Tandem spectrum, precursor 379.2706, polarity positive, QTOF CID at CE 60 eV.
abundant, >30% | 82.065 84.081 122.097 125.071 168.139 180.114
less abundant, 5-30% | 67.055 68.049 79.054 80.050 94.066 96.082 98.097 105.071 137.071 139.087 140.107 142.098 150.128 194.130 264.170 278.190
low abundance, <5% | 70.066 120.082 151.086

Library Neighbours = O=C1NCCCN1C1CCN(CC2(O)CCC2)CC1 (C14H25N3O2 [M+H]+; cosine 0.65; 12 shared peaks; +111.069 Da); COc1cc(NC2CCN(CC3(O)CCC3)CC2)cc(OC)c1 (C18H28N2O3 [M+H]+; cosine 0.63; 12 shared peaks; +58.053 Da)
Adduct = [M+H]+
Formula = C20H34N4O3
Smiles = CC(C)C(=O)N1CCC2C(C1)NC(=O)N2C1CCN(CC2(O)CCC2)CC1
